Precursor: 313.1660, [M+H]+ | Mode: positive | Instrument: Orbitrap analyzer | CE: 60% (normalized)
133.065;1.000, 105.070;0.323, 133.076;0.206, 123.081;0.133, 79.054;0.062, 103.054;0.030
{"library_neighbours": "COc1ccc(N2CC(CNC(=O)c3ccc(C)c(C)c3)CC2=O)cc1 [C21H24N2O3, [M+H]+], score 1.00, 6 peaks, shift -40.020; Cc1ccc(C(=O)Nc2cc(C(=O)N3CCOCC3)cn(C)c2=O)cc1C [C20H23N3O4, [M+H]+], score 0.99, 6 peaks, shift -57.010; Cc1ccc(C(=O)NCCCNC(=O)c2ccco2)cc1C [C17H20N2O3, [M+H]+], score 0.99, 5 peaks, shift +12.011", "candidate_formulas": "C17H20N4O2 (+0.3 ppm), C10H20N10S (-1.9 ppm), C16H24O6 (+4.6 ppm); 16 CHNOPSFCl formulas within 5 ppm", "formula": "C17H20N4O2", "fragments": "133.065 C9H9O+; 105.070 C8H9+; 103.054 C8H7+", "smiles": "Cc1ccc(C(=O)NCCCNC(=O)c2cnccn2)cc1C"}
